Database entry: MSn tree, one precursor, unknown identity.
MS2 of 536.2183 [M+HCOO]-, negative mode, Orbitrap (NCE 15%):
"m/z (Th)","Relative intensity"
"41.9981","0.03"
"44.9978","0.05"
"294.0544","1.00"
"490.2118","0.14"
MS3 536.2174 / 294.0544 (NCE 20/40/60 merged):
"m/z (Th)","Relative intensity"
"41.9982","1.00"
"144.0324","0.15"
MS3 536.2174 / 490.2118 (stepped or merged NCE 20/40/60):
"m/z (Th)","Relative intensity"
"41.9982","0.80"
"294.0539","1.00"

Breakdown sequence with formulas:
C24H34N5O7S-, minus C12H22N2O3 gives C12H12N3O4S-
C24H34N5O7S-, minus CH2O2 gives C23H32N5O5S-
Chemical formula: C23H33N5O5S. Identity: N-[3-(AZEPAN-1-YL)BUTYL]-5-[4-(MORPHOLINE-4-SULFONYL)PHENYL]-1,3,4-OXADIAZOLE-2-CARBOXAMIDE. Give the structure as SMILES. CC(CCNC(=O)c1nnc(-c2ccc(S(=O)(=O)N3CCOCC3)cc2)o1)N1CCCCCC1.
